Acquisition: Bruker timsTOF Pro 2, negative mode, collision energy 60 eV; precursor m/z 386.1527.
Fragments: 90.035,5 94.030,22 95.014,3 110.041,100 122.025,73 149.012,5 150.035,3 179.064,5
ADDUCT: [M-H]-
FORMULA: C20H22FN3O4
SMILES: O=C(CN(CC)CC(=O)Nc1ccc2c(c1)OCCO2)Nc1ccc(F)cc1
